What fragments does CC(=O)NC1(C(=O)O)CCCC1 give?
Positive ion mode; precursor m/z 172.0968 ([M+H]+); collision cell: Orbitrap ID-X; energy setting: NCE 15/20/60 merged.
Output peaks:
Large, over 30% | 130.086 126.091 84.081
Medium, 5 to 30% | 172.097 154.086 67.054 43.018
